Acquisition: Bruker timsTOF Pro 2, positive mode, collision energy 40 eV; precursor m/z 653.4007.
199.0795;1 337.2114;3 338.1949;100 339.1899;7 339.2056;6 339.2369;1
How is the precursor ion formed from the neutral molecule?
[2M+Na]+
Candidate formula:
C17H25N5O
Fragmentation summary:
338.1949 C17H25N5NaO+
